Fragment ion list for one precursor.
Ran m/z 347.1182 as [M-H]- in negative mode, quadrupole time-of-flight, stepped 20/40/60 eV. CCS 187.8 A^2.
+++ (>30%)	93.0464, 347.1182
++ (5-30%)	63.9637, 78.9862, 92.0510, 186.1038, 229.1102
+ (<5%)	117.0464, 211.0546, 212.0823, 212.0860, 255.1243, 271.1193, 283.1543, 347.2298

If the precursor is [M-H]-, then M = 347.1182 + 1.0073 = 348.1255 Da.
Considering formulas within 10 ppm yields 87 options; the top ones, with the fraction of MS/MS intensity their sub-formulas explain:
C16H20N4O3S -0.4 ppm, 100%
C14H22FN2O5P +1.3 ppm, 90%
C12H24F3N2O2PS +1.9 ppm, 97%
C10H21N8O2PS +2.6 ppm, 100%
C13H21FN4O4S -3.7 ppm, 99%
Tie-break: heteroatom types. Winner C16H20N4O3S (-0.4 ppm, RDBE 9); runner-up C10H21N8O2PS needs more element kinds.
Sub-formulas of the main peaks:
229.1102 C12H13N4O-, loss of C4H6O2S
186.1038 C11H12N3-, loss of C5H7NO3S
92.0510 C6H6N-, loss of C10H13N3O3S
78.9862 CH3O2S-, loss of C15H16N4O
63.9637 O2S-, loss of C16H19N4O
Substructures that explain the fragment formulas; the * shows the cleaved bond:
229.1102 *NC(=O)c1cnn(-c2ccccn2)c1C(C)C
186.1038 *c1cnn(-c2ccccn2)c1C(C)C
The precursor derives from N-(1,1-dioxo-1lambda6-thiolan-3-yl)-5-(propan-2-yl)-1-(pyridin-2-yl)-1H-pyrazole-4-carboxamide (C16H20N4O3S), SMILES N(C(=O)c1cnn(-c2ccccn2)c1C(C)C)C1CCS(=O)(=O)C1.
